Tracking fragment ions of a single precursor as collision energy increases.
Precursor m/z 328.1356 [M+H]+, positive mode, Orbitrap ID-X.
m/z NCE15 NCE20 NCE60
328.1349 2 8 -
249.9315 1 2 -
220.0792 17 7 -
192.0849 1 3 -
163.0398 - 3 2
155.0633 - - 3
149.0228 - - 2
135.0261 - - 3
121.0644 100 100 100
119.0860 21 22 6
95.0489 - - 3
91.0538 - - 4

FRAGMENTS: 220.0792 C12H14NOS+, 121.0644 C8H9O+, 119.0860 C9H11+
FORMULA: C19H21NO2S
SMILES: CCc1ccc(C2SCC(=O)N2Cc2ccc(OC)cc2)cc1
